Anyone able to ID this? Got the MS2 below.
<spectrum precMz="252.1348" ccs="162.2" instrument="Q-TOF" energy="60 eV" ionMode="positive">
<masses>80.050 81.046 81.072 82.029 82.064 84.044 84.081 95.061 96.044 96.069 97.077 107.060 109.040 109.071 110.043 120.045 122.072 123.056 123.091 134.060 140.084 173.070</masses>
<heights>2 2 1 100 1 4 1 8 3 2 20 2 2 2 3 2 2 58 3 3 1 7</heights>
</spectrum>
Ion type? [M+H]+. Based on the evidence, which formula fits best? C12H17N3O3. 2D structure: Cc1c(C(=O)NC2(C(=O)O)CCCC2)cnn1C.
